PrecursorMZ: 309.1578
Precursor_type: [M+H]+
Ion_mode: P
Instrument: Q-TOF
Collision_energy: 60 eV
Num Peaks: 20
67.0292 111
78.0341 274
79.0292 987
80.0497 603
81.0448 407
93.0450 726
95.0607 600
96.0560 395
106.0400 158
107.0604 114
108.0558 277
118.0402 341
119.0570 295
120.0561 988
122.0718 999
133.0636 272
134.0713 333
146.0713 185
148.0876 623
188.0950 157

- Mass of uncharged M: 308.1498
- Predicted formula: C15H16N8
- PRECURSOR_FORMULA: C15H17N8+
- Which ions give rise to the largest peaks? 148.0876 C8H10N3+, 122.0718 C6H8N3+, 120.0561 C6H6N3+, 93.0450 C5H5N2+, 79.0292 C4H3N2+
- Compound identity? 2-(1H-pyrazol-1-yl)-6-[4-(pyrimidin-2-yl)piperazin-1-yl]pyrazine
- Annotation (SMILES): c1cnc(N2CCN(c3cncc(-n4cccn4)n3)CC2)nc1
